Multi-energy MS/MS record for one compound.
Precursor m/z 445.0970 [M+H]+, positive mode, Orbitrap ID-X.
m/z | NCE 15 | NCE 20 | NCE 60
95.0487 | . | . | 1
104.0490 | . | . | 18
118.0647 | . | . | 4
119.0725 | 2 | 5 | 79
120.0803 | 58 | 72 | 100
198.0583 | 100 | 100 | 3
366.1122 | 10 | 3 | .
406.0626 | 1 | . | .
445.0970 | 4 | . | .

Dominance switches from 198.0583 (C9H12NO2S+) to 120.0803 (C8H10N+) across the collision energy range.
FORMULA: C22H21ClN2O4S
SMILES: O=S(C)(=O)N(c1ccccc1)C(C)C(=O)Nc1cc(Cl)ccc1Oc1ccccc1
